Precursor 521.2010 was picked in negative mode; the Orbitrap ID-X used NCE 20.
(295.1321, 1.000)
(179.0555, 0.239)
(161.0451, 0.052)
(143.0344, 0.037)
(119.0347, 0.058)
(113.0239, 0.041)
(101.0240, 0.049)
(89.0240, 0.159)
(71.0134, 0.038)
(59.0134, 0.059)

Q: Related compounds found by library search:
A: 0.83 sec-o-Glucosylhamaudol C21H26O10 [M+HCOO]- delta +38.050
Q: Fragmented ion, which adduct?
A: [M+HCOO]-
Q: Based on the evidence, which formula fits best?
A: C25H32O9
Q: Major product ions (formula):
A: 295.1321 C19H19O3-; 179.0555 C6H11O6-; 89.0240 C3H5O3-
Q: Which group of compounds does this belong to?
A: Diarylheptanoids / Linear diarylheptanoids
Q: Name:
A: 1,7-bis(4-hydroxyphenyl)-5-[(2R,3R,4S,5S,6R)-3,4,5-trihydroxy-6-(hydroxymethyl)oxan-2-yl]oxyheptan-3-one
Q: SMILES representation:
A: O=C(CCc1ccc(O)cc1)CC(CCc1ccc(O)cc1)OC1OC(CO)C(O)C(O)C1O
Q: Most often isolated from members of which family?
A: Betulaceae
